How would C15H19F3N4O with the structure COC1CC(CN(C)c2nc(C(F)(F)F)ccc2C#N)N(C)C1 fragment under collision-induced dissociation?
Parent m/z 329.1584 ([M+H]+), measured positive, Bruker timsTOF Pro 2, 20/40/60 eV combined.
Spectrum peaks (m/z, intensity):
strong (>30%): 128.108 329.159
medium (5-30%): 96.081 94.066
weak (<5%): 81.058 80.051
